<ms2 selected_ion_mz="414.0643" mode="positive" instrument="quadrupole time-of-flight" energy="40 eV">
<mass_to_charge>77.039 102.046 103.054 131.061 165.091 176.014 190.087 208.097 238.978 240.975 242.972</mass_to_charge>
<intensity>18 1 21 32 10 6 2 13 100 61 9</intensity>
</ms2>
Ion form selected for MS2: [M+H]+. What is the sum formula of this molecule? C18H13Cl2N7O. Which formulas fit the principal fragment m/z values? 238.978 C10H5Cl2N2O+, 77.039 C6H5+. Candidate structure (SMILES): O=C(NC(c1ccccc1)c1nn[nH]n1)c1ccn(-c2ccc(Cl)cc2Cl)n1.
